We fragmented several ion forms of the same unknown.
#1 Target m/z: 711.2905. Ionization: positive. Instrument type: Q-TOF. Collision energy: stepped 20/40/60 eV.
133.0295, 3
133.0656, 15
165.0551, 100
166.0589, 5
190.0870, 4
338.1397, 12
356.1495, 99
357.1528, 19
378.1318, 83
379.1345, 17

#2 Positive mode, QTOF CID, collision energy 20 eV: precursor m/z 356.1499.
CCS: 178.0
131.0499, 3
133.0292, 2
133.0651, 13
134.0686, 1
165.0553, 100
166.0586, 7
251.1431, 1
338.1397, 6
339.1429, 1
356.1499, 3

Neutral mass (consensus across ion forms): 355.1416 from 711.2905 as [2M+H]+, 355.1426 from 356.1499 as [M+H]+
{"formula": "C20H21NO5", "fragments": "from the [M+H]+ precursor, 338.1397 C20H20NO4+; 165.0553 C9H9O3+; 133.0651 C9H9O+", "smiles": "COc1ccc(CNC(=O)CC2OCCc3ccccc32)cc1C(=O)O", "name": "5-{[2-(3,4-dihydro-1H-2-benzopyran-1-yl)acetamido]methyl}-2-methoxybenzoic acid"}
